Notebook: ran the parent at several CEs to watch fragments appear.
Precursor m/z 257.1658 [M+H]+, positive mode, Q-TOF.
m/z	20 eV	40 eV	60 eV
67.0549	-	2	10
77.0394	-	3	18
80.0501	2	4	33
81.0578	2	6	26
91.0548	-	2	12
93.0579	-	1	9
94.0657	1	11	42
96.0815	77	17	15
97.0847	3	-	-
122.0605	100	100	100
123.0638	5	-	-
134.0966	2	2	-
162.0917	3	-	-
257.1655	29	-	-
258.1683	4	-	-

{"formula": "C16H20N2O", "smiles": "CCc1cc(NC(=O)c2ccc(C)n2C)ccc1C"}
